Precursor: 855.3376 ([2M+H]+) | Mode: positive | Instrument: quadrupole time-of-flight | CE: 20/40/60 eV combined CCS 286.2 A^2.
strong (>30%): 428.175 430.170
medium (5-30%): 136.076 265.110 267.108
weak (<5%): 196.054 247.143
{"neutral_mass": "427.1663", "formula": "C23H26ClN3O3", "smiles": "COc1ccccc1N1CCC(N2CCCN(C(=O)c3ccc(Cl)cc3)CC2)C1=O", "name": "3-[4-(4-chlorobenzoyl)-1,4-diazepan-1-yl]-1-(2-methoxyphenyl)pyrrolidin-2-one"}
